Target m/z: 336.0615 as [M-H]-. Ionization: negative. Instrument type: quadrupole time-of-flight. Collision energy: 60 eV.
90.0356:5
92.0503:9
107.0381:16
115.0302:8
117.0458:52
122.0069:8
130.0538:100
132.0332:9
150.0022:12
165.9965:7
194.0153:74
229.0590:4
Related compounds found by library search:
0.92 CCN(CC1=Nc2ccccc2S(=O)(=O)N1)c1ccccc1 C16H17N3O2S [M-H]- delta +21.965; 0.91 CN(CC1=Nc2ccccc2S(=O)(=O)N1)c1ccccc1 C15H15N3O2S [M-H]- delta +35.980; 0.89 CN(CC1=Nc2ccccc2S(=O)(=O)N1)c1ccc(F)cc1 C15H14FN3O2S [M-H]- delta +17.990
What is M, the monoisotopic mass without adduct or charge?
337.0697
Molecular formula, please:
C15H13F2N3O2S
Fragment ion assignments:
150.0022 C7H4NOS-, 130.0538 C8H6N2-, 122.0069 C6H4NS-, 117.0458 C7H5N2-, 115.0302 C7H3N2-
Annotated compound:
3-{[(3,4-difluorophenyl)(methyl)amino]methyl}-2H-1lambda6,2,4-benzothiadiazine-1,1-dione
What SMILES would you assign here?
CN(CC1=Nc2ccccc2S(=O)(=O)N1)c1ccc(F)c(F)c1
